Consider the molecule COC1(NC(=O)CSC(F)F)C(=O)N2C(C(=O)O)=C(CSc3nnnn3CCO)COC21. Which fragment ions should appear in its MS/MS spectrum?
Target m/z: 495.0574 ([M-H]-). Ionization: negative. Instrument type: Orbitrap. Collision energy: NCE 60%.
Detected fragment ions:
mz	Abundance
82.9767	1.000
145.0182	0.983
42.0093	0.968
102.0014	0.311
85.0402	0.216
83.0245	0.200
138.0013	0.150
71.9782	0.110
57.9752	0.101
119.0244	0.095
122.9716	0.065
153.0120	0.060
96.9596	0.060
94.0294	0.057
124.9988	0.046
62.9705	0.040
126.0065	0.036
100.0220	0.035
110.0063	0.033
98.0063	0.033
